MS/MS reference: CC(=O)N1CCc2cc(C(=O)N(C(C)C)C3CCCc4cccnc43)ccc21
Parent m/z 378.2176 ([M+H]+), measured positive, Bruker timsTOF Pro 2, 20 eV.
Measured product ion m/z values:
INTENSE (30-100%): [132.0813 [C9H10N+]; 188.0712 [C11H10NO2+]]
MODERATE (5-30%): [247.1448 [C14H19N2O2+]; 378.2186 [C23H28N3O2+]]
FAINT (0-5%): [146.0608 [C9H8NO+]]
